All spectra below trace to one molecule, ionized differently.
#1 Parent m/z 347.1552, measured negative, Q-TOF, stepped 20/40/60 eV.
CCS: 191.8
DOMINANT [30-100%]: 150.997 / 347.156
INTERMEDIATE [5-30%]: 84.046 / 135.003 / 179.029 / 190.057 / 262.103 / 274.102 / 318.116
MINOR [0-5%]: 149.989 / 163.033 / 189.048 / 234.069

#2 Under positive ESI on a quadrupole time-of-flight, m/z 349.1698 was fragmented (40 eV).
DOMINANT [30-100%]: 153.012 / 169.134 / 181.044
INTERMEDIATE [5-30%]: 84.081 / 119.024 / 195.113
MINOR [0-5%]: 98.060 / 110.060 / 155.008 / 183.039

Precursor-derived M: 348.1625 from 347.1552 as [M-H]-, 348.1625 from 349.1698 as [M+H]+.
Candidate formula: C17H24N4O2S
Annotated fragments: from the [M+H]+ precursor, 181.044 C8H9N2OS+; 169.134 C9H17N2O+; 153.012 C6H5N2OS+; 119.024 C6H3N2O+; 84.081 C5H10N+
Structure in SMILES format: CCSc1ccc(NC(=O)N2CCCC(N3CCCC3=O)C2)cn1
